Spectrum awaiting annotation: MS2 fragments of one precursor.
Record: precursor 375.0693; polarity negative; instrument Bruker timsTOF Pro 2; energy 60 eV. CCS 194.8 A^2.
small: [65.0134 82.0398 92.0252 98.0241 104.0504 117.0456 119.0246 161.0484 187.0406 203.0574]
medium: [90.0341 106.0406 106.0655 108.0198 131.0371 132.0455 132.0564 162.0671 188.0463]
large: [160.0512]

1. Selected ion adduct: [M-H]-
2. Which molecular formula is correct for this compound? C17H17ClN4O2S
3. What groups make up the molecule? amide; thiophene; pyrazole; pyrimidine; aryl chloride
4. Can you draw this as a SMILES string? C(=O)(Cc1c(C)[nH]c2ccnn2c1=O)NC1CCCc2sc(Cl)cc21
